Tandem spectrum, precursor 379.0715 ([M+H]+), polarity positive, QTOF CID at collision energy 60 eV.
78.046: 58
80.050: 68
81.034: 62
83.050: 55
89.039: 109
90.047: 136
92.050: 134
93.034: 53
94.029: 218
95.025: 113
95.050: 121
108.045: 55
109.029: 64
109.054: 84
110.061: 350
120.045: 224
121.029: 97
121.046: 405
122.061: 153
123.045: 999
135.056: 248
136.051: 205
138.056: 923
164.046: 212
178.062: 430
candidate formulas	C14H12FN6O4P (+0.1 ppm), C15H14N4O6S (+2.2 ppm), C11H14N4O11 (-4.5 ppm), C11H20ClFN2O7S (-5.7 ppm), C19H14N4OS2 (+8.8 ppm); 182 CHNOPSFCl formulas within 10 ppm
formula	C15H14N4O6S
fragments	178.062 C8H8N3O2+, 138.056 C7H8NO2+, 110.061 C6H8NO+
smiles	n1nc(NS(=O)(=O)c2ccc([N+](=O)[O-])cc2C)oc1-c1cc(C)oc1C
